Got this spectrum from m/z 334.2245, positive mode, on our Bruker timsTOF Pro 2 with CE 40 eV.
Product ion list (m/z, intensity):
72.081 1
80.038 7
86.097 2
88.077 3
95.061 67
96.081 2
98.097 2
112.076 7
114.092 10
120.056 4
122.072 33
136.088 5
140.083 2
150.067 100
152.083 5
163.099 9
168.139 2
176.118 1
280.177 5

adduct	[M+H]+
neutral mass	333.2165
precursor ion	C17H28N5O2+
formula	C17H27N5O2
rdbe	7
groups	amide, tertiary amine, aniline nitrogen, morpholine
name	N-(cyclopropylmethyl)-5-(dimethylamino)-N-[(4-methylmorpholin-2-yl)methyl]pyrazine-2-carboxamide
smiles	CN1CCOC(CN(CC2CC2)C(=O)c2cnc(N(C)C)cn2)C1
